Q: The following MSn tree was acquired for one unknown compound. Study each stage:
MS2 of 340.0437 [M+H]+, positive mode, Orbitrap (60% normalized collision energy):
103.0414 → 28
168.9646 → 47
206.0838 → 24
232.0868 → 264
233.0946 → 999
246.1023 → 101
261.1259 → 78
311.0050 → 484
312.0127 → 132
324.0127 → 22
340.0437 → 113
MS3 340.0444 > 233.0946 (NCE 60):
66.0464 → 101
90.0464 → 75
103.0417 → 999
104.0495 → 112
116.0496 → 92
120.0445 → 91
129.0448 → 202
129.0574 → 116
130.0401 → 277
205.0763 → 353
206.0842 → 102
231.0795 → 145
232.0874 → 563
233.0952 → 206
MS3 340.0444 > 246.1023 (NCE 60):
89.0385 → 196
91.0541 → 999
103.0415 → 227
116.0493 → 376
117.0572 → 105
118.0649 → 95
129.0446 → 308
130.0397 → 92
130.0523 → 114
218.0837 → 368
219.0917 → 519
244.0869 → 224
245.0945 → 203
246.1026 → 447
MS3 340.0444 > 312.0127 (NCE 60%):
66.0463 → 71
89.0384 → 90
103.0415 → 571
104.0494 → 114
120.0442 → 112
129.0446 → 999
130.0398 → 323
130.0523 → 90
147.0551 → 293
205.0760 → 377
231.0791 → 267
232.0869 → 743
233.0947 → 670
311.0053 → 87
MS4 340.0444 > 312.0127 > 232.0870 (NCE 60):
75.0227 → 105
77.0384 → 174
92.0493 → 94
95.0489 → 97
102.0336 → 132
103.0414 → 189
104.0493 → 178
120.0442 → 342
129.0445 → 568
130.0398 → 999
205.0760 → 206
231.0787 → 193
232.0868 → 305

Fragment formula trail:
C17H15BrN3+ -(C2H4Br)-> C15H11N3+
C17H15BrN3+ -(CH3Br)-> C16H12N3+
C17H15BrN3+ -(C2H4)-> C15H11BrN3+ -(BrH)-> C15H10N3+
1. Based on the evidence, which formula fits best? C17H14BrN3
2. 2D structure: CCn1c2ccccc2n2cc(-c3ccc(Br)cc3)nc12
